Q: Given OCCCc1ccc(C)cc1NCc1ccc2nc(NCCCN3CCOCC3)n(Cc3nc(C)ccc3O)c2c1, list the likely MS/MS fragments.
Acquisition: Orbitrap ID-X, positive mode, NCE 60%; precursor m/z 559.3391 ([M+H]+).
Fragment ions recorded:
- 100.0756, 11 [C5H10NO+]
- 122.0600, 13 [C7H8NO+]
- 126.0913, 5 [C7H12NO+]
- 128.1070, 48 [C7H14NO+]
- 131.0604, 5
- 158.0715, 3
- 186.1028, 100
- 187.1105, 9
- 250.0977, 35 [C15H12N3O+]
- 273.1717, 8 [C15H21N4O+]
